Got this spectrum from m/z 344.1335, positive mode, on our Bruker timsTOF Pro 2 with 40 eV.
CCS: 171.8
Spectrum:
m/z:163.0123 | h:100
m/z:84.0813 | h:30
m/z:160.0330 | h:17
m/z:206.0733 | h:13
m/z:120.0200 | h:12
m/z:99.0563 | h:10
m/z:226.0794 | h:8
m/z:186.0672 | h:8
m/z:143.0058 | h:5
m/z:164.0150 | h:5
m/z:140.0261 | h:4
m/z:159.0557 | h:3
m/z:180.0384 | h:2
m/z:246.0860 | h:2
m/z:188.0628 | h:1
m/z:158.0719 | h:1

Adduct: [M+H]+
Formula: C14H16F3N5O2
Smiles: O(c1cnn(C)c1)C1CCCC1NC(=O)c1[nH]ncc1C(F)(F)F
